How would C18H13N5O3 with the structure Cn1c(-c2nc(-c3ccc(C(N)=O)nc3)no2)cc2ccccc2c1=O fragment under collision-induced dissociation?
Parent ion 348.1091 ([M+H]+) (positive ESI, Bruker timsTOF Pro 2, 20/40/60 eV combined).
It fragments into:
#m/e  INTENSITY  annotation
89.039  27
103.055  5
131.050  18
143.037  4  C7H3N4+
144.045  6  C9H6NO+
145.053  6  C7H5N4+
158.061  59  C10H8NO+
185.072  5
186.056  18
206.072  6
207.060  4
234.067  22
260.073  8
275.094  7  C16H11N4O+
303.088  100  C17H11N4O2+
321.099  21
331.083  35  C18H11N4O3+
348.110  64  C18H14N5O3+
